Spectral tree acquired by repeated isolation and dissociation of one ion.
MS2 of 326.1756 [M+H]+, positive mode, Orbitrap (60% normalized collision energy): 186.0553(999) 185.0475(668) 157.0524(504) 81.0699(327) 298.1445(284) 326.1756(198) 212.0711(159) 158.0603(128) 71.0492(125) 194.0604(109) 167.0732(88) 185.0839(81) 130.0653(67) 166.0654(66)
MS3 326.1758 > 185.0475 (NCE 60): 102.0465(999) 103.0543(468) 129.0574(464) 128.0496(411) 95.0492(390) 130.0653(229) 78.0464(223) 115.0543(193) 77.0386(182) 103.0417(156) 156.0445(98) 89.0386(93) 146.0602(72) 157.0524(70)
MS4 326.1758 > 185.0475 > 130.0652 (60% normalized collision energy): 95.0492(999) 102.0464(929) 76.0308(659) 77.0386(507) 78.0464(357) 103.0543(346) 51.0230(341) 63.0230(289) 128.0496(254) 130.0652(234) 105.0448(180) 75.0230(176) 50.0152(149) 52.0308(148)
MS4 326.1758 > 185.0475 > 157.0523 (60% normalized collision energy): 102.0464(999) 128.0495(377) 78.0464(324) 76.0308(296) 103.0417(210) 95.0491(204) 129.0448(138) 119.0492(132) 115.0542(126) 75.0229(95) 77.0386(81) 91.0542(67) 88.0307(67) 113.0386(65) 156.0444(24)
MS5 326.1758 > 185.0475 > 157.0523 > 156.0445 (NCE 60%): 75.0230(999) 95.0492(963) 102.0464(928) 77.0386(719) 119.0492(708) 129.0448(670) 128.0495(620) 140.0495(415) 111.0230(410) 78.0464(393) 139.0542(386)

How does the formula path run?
C20H24NO3+ -(C9H17O)-> C11H7NO2+ -(CO)-> C10H7NO+ -(H)-> C10H6NO+
Q: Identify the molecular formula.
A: C20H23NO3
Q: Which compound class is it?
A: Organoheterocyclic compounds > Quinolines and derivatives > Quinolones and derivatives
Q: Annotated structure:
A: COC1CCC(C(=O)c2ccc3nc4c(cc3c2)CCCO4)CC1
